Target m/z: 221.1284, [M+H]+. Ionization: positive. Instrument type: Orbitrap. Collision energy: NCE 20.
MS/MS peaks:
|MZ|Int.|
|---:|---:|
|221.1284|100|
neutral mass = 220.1212
formula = C12H16N2O2
